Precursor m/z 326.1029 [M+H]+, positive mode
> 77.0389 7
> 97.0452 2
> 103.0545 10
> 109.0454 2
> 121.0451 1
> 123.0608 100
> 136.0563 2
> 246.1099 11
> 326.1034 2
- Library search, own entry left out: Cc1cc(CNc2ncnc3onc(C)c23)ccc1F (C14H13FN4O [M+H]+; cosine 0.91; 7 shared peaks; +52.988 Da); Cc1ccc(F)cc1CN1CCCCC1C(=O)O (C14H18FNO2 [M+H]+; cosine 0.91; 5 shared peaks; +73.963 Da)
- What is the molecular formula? C16H17F2NO2S
- Fragment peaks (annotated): 246.1099 C15H14F2N+; 123.0608 C8H8F+; 103.0545 C8H7+; 77.0389 C6H5+
- Structure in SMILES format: Cc1ccc(F)cc1CNc1ccc(F)cc1CS(C)(=O)=O
- Instrument: Bruker timsTOF Pro 2
- Collision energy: stepped 20/40/60 eV
- CCS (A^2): 168.7
